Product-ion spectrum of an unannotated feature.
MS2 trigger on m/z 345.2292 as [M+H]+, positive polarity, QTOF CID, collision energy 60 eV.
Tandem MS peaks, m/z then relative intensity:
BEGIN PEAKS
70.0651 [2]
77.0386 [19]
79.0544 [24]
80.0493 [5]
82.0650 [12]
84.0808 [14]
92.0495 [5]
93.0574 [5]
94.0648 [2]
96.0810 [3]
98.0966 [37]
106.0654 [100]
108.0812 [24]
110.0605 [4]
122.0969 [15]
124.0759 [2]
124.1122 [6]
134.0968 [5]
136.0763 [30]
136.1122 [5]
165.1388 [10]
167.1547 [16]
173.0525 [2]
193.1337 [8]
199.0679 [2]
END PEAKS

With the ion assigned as [M+H]+, the free molecule has mass 345.2292 - 1.0073 = 344.2219.
Taking C19H28N4O2 from the 24 candidates at 10 ppm (+2.0 ppm error, RDBE 8).
How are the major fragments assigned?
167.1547 C10H19N2+, loss of C9H10N2O2
136.0763 C8H10NO+, loss of C11H19N3O
108.0812 C7H10N+, loss of C12H19N3O2
106.0654 C7H8N+, loss of C12H21N3O2
98.0966 C6H12N+, loss of C13H17N3O2
79.0544 C6H7+, loss of C13H22N4O2
77.0386 C6H5+, loss of C13H24N4O2
Annotation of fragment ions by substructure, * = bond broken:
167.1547 *N1CC2CN3CCCCC3C2C1
136.0763 *Cc1ccc(C)nc1OC
108.0812 *Cc1ccc(C)nc1*
106.0654 *Cc1ccc(C)nc1*
Formula C19H28N4O2 - structure n1c(C)ccc(CNC(=O)N2CC3CN4CCCCC4C3C2)c1OC.
